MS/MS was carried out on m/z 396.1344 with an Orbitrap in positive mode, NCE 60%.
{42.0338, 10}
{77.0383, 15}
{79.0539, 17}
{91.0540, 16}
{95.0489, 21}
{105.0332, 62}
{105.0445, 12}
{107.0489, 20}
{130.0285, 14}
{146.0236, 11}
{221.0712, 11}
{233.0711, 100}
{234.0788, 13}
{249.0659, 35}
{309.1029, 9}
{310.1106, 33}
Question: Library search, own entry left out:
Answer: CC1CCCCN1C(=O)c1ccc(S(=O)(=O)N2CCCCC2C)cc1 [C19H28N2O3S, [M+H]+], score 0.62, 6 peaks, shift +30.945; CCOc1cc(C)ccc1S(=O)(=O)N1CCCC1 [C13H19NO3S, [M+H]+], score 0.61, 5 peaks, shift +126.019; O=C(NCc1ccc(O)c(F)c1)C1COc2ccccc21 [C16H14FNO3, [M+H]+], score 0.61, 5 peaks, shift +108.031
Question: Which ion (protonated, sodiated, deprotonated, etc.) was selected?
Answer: [M+H]+
Question: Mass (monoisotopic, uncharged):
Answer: 395.1270
Question: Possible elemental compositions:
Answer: C24H17N3O3 (+0.3 ppm), C10H27Cl2N7O3S (-0.5 ppm), C16H27ClNO6P (+1.7 ppm), C18H23Cl2N5O (-2.1 ppm); 74 CHNOPSFCl formulas within 5 ppm
Question: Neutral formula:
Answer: C24H17N3O3
Question: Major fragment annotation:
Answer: 310.1106 C21H14N2O+; 249.0659 C15H9N2O2+; 233.0711 C15H9N2O+; 107.0489 C7H7O+; 105.0332 C7H5O+; 91.0540 C7H7+; 79.0539 C6H7+; 77.0383 C6H5+
Question: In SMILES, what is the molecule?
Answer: CN1C(=O)c2ccccc2-n2c(nc3ccccc3c2=O)C12OC2c1ccccc1
